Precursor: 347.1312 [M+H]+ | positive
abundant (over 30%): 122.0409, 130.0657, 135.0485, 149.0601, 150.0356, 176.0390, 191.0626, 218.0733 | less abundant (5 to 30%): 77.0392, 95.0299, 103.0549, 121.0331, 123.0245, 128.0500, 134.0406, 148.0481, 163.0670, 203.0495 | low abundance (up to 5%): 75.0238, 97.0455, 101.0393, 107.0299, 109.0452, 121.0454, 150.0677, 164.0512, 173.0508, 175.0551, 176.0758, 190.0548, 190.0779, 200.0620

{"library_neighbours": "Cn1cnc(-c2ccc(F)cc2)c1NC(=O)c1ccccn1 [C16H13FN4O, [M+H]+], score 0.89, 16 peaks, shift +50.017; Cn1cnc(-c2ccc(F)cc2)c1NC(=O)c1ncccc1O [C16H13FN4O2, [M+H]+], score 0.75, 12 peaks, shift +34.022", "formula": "C20H15FN4O", "fragments": "218.0733 C11H9FN3O+, 163.0670 C9H8FN2+, 130.0657 C9H8N+, 128.0500 C9H6N+, 95.0299 C6H4F+", "diagnostic_ions": "109.0452 = fluorobenzyl", "rdbe": "15", "groups": "amide; benzene ring; pyridine; imidazole; aryl fluoride", "smiles": "Cn1cnc(-c2ccc(F)cc2)c1NC(=O)c1nccc2ccccc12", "instrument": "Bruker timsTOF Pro 2", "collision_energy": "60 eV", "ccs": "184.0"}
